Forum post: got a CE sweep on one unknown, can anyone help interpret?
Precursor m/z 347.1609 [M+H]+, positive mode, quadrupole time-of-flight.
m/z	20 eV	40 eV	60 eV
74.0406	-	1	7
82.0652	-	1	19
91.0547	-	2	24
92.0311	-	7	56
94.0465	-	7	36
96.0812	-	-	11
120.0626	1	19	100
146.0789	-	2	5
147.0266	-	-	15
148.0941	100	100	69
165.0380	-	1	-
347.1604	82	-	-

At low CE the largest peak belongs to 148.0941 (C7H12F2N+); by high CE, 120.0626 (C5H8F2N+) is largest.
Question: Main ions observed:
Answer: 148.0941 C7H12F2N+; 147.0266 C9H7S+; 120.0626 C5H8F2N+; 96.0812 C6H10N+; 94.0465 C3H6F2N+; 92.0311 C3H4F2N+; 91.0547 C7H7+; 82.0652 C5H8N+
Question: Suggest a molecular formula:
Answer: C16H24F2N2O2S
Question: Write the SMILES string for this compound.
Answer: CC(C)c1ccccc1S(=O)(=O)NC1CCN(CC(F)F)CC1
